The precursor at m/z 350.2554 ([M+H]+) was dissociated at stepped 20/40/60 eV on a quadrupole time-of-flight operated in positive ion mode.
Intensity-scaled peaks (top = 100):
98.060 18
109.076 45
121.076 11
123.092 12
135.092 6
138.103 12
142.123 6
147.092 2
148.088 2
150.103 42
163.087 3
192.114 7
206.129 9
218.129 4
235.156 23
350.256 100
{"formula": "C18H31N5O2", "rdbe": "6", "smiles": "Cc1c(C2CNCC2C(=O)NCCN2CCOC(C)(C)C2)cnn1C"}
